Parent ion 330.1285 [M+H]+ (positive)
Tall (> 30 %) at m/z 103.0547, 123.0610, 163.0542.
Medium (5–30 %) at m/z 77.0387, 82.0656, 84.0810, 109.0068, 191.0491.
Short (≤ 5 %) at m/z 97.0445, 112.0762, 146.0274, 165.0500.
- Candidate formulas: C12H14F3N7O (+0.1 ppm), C14H20FN3O3S (+0.9 ppm), C11H25Cl2N5S (+1.4 ppm), C9H23N5O4S2 (+6.3 ppm); 51 CHNOPSFCl formulas within 10 ppm
- Formula: C14H20FN3O3S
- Give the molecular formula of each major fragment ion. 123.0610 C8H8F+, 109.0068 CH5N2O2S+, 103.0547 C8H7+, 84.0810 C5H10N+, 82.0656 C5H8N+
- Which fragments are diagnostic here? 84.0810 = tetrahydropyridinium (piperidine type); 77.0387 = phenyl
- Functional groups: amide; sulfonamide; benzene ring; piperidine; aryl fluoride
- Give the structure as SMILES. CC(NC(=O)C1CCN(S(N)(=O)=O)CC1)c1cccc(F)c1
- Instrument: Bruker timsTOF Pro 2
- Energy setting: 40 eV
- CCS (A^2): 175.8
